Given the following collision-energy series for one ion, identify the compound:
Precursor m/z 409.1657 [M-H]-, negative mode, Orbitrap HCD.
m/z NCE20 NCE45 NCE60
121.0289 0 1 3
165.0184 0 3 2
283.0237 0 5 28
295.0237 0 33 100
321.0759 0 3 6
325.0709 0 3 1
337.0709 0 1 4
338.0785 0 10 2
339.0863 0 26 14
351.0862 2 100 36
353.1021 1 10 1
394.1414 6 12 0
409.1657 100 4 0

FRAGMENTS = 394.1414 C23H22O6-, 351.0862 C20H15O6-, 339.0863 C19H15O6-, 283.0237 C15H7O6-
FORMULA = C24H26O6
CLASS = Organoheterocyclic compounds > Benzopyrans
NAME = 1-Isomangostin
SMILES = c1c(O)c(OC)c(CC=C(C)C)c2c(=O)c3c4c(c(O)cc3oc12)CCC(C)(C)O4
MAIN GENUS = Garcinia
